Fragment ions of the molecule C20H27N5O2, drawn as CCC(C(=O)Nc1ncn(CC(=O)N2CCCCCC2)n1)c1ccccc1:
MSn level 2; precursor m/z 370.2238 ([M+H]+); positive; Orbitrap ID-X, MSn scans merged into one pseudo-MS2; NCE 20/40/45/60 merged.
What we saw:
43.018 10
44.049 15
55.054 16
56.049 13
58.065 9
65.038 41
70.040 24
91.054 93
97.051 25
98.096 100
100.112 17
112.112 11
125.046 16
140.107 25
224.151 72
370.223 17
